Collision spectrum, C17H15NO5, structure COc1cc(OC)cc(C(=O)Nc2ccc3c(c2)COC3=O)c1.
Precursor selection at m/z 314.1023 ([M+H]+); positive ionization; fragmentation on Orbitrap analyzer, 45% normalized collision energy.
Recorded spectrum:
m/z:122.036 y:7.7 label:C7H6O2+
m/z:124.051 y:8.7 label:C7H8O2+
m/z:139.075 y:7.8 label:C8H11O2+
m/z:151.039 y:12.5 label:C8H7O3+
m/z:155.070 y:41.7
m/z:165.054 y:100.0 label:C9H9O3+
